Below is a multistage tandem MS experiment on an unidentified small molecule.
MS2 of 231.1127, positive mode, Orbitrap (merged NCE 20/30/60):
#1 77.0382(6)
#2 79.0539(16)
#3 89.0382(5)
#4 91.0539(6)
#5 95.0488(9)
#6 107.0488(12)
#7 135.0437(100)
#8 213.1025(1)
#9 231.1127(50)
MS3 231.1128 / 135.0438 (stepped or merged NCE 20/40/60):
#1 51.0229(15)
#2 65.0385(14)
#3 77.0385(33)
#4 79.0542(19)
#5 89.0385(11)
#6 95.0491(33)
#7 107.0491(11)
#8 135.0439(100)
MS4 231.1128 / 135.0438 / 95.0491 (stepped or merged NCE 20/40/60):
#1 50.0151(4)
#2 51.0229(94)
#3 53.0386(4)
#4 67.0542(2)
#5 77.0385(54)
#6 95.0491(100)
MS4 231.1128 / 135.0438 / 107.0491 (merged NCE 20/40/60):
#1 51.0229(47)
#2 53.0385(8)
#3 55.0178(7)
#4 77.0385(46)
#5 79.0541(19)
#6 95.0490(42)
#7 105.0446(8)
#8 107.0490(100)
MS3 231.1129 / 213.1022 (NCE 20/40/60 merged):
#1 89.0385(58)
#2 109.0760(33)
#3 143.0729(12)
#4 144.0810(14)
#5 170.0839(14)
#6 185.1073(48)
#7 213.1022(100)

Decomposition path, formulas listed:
C13H15N2O2+, minus C5H8N2 gives C8H7O2+, minus C2O gives C6H7O+
C13H15N2O2+, minus C5H8N2 gives C8H7O2+, minus CO gives C7H7O+
C13H15N2O2+, minus H2O gives C13H13N2O+
{"adduct": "[M+H]+", "formula": "C13H14N2O2", "smiles": "Cc1cc(C)n(Cc2cccc(C(=O)O)c2)n1"}
